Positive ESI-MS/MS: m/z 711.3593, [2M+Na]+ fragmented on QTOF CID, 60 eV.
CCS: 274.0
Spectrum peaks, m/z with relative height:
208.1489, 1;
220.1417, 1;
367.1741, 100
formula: C18H24N4O3
precursor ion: C36H48N8NaO6+
smiles: CCN1C(=O)CCC(CNC(=O)c2occc2C)C1c1cnn(C)c1
